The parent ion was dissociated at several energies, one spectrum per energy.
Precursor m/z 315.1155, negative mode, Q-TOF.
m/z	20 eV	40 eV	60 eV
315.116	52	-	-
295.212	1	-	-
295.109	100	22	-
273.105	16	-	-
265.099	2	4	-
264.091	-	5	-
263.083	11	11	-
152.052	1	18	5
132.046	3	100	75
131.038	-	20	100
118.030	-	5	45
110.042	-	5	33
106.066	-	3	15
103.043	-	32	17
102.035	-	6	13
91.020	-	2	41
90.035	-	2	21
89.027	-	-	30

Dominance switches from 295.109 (C17H15N2O3-) to 131.038 (C8H5NO-) across the collision energy range.
{"adduct": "[M-H]-", "fragments": "295.109 C17H15N2O3-, 273.105 C15H14FN2O2-, 152.052 C8H7FNO-, 132.046 C8H6NO-, 131.038 C8H5NO-, 118.030 C7H4NO-, 110.042 C6H5FN-, 106.066 C7H8N-", "formula": "C17H17FN2O3", "smiles": "COCc1ccc(NC(=O)c2ccc(F)c(NC(C)=O)c2)cc1"}
